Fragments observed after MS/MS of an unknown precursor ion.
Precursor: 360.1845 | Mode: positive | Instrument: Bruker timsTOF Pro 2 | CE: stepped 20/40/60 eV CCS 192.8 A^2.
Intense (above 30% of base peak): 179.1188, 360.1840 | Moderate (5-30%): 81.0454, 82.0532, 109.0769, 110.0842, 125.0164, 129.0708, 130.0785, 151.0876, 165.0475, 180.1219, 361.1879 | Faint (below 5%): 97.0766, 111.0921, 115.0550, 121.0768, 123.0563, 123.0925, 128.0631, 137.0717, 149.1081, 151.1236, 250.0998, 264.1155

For [M+H]+ the neutral molecule weighs 360.1845 - 1.0073 = 359.1772.
With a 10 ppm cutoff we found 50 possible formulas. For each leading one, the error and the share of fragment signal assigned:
C15H23F2N5O3 +0.9 ppm, 89%
C20H26ClN3O +2.2 ppm, 86%
C13H23ClFN9 +6.5 ppm, 88%
While C20H26ClN3O and C15H23F2N5O3 explain an equal share of the peaks, the assignment goes to C20H26ClN3O (+2.2 ppm, RDBE 9).
Formulas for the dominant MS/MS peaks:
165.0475 C10H10Cl+, loss of C10H17N3O
130.0785 C10H10+, loss of C10H17ClN3O
129.0708 C10H9+, loss of C10H18ClN3O
125.0164 C7H6Cl+, loss of C13H21N3O; chlorobenzyl
111.0921 C6H11N2+, loss of C14H16ClNO
110.0842 C6H10N2+, loss of C14H17ClNO
109.0769 C6H9N2+, loss of C14H18ClNO
82.0532 C4H6N2+, loss of C16H21ClNO
81.0454 C4H5N2+, loss of C16H22ClNO
Q: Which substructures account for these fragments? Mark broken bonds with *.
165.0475 *C1CC(c2ccc(Cl)cc2)C1
130.0785 *c1ccc(C2CC(*)C2)cc1
129.0708 *c1ccc(C2CC(*)C2)cc1
125.0164 *C(*)c1ccc(Cl)cc1
Solution: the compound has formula C20H26ClN3O and SMILES c1cn(CC)c(C2OCCCC2NC2CC(c3ccc(Cl)cc3)C2)n1.
